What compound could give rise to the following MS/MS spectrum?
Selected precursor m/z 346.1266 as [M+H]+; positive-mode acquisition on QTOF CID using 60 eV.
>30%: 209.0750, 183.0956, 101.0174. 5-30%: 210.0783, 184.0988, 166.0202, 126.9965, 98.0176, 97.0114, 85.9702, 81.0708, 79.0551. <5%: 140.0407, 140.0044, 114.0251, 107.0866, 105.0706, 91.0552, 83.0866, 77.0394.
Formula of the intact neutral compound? C14H23N3O3S2. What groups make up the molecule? urea; thiazole. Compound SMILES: CCS(=O)(=O)CCNC(=O)Nc1ncc(C2CCCCC2)s1.
